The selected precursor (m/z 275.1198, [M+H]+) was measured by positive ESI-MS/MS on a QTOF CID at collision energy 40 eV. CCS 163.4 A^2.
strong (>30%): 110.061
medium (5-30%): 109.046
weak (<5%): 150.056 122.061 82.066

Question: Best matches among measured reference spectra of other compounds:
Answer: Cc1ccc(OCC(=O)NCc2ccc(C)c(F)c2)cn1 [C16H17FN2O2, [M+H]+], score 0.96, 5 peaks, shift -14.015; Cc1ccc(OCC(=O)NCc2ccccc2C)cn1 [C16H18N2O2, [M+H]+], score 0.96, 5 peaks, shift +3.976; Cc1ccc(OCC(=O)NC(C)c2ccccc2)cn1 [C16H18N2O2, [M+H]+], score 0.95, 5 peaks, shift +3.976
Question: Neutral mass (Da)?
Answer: 274.1118
Question: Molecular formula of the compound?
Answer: C15H15FN2O2
Question: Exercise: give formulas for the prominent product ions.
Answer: 109.046 C7H6F+
Question: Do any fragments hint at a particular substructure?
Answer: 109.046 = fluorobenzyl
Question: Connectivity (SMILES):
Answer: Cc1ccc(OCC(=O)NCc2ccccc2F)cn1
Question: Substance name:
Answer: N-[(2-fluorophenyl)methyl]-2-[(6-methylpyridin-3-yl)oxy]acetamide
